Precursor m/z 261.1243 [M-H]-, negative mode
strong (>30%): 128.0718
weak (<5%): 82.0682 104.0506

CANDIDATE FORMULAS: C14H18N2O3 (-0.6 ppm), C7H18N8OS (-3.2 ppm), C9H18F4N2O2 (+4.3 ppm), C13H23ClO3 (-7.6 ppm); 13 CHNOPSFCl formulas within 10 ppm
FORMULA: C14H18N2O3
FRAGMENTS: 128.0718 C6H10NO2-, 82.0682 C5H8N-
GROUPS: carboxylic acid, amide, pyridine, piperidine
NAME: 1-[3-(pyridin-4-yl)propanoyl]piperidine-2-carboxylic acid
SMILES: O=C(O)C1CCCCN1C(=O)CCc1ccncc1
INSTRUMENT: Bruker timsTOF Pro 2
COLLISION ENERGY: 40 eV
CCS: 164.0
